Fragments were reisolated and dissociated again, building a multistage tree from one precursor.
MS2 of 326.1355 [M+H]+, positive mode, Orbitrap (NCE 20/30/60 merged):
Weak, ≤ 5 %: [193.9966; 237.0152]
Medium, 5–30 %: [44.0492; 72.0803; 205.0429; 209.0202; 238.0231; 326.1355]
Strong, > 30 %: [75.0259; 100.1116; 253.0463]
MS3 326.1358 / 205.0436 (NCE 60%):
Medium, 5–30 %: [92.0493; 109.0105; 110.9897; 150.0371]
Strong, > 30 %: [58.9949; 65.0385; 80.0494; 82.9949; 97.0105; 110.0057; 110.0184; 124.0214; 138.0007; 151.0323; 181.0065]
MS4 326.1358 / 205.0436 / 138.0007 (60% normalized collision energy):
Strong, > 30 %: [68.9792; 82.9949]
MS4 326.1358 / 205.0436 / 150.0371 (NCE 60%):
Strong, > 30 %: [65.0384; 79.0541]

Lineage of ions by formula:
C15H24N3OS2+, minus C5H15NS gives C10H9N2OS+, minus C2HNO gives C8H8NS+
Neutral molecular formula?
C15H23N3OS2
Molecular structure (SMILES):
CCN(CC)CCOc1nc(SC)nc2sc(C)c(C)c12
